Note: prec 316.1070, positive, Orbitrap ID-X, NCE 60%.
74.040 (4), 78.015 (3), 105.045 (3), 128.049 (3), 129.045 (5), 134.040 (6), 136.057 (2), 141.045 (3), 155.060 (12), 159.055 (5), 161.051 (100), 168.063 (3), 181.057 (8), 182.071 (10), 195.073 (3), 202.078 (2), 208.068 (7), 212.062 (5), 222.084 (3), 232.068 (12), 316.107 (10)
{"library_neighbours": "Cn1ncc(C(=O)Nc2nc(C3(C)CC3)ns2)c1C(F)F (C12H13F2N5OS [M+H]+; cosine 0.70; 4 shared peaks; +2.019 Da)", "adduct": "[M+H]+", "neutral_mass": "315.0995", "candidate_formulas": "C9H19FN3O6P (+0.6 ppm), C14H13F4N3O (+0.8 ppm), C9H11F2N9O2 (-2.1 ppm), C13H18ClN3O4 (+3.6 ppm), C11H20ClF2N3OS (+4.3 ppm); 27 CHNOPSFCl formulas within 5 ppm", "formula": "C14H13F4N3O", "fragments": "232.068 C12H8F2N3+, 182.071 C11H8N3+, 181.057 C9H7F2N2+, 161.051 C9H6FN2+, 155.060 C10H7N2+", "rdbe": "8", "smiles": "FC(F)c1nc(N2CCOC(C(F)F)C2)c2ccccc2n1"}
